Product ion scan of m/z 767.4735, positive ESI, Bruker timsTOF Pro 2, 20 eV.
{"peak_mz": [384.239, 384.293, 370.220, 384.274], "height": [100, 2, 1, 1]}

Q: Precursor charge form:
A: [2M+H]+
Q: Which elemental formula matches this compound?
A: C21H29N5O2
